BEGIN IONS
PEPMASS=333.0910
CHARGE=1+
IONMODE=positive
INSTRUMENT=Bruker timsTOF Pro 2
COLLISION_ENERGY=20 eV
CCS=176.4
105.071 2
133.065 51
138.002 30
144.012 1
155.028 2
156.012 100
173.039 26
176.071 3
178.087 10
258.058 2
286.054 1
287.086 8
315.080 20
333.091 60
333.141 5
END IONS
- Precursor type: [M+H]+
- Elemental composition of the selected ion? C16H17N2O4S+
- Interpret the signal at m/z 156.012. C6H6NO2S+
- Which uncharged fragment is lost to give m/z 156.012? C10H11NO2
- Assigned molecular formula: C16H16N2O4S
- Which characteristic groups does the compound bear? carboxylic acid, amide, benzene ring, thiazole
- SMILES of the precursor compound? O=C(O)c1csc(CCNC(=O)C2CCOc3ccccc32)n1
